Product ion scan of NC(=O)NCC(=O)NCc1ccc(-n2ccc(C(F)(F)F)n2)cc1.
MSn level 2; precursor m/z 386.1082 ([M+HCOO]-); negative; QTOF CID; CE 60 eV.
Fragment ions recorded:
m/z (Th);intensity [%];Ion
211.0499;100;C10H6F3N2-
135.0174;50;C4H2F3N2-
297.0952;9;
116.0518;5;
158.0626;3;
143.0632;3;
170.0746;3;
268.0772;3;
184.0887;3;
Ion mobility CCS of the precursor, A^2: 189.6
